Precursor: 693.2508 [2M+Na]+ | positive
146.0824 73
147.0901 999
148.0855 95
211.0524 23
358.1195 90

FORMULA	C16H21N3O3S
PRECURSOR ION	C32H42N6NaO6S2+
FRAGMENTS	358.1195 C16H21N3NaO3S+; 147.0901 C7H12N2Na+
NAME	7-methyl-4-{[1-(2-methylpropyl)-1H-imidazol-4-yl]sulfonyl}-3,4-dihydro-2H-1,4-benzoxazine
SMILES	Cc1ccc2c(c1)OCCN2S(=O)(=O)c1cn(CC(C)C)cn1
INSTRUMENT	Bruker timsTOF Pro 2
COLLISION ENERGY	60 eV
CCS	255.2
